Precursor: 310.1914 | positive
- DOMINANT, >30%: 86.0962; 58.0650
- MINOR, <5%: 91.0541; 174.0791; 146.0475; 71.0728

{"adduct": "[M+H]+", "neutral_mass": "309.1841", "candidate_formulas": "C19H23N3O (0.0 ppm), C9H21F2N9O (+1.3 ppm), C11H27N5O3S (+2.1 ppm); 6 CHNOPSFCl formulas within 5 ppm", "formula": "C19H23N3O", "precursor_ion": "C19H24N3O+", "groups": "tertiary amine; benzene ring; pyrazole", "smiles": "CN(C)CCCOc1nn(Cc2ccccc2)c2ccccc12", "name": "Benzydamine", "instrument": "Orbitrap ID-X", "collision_energy": "60% (normalized)"}
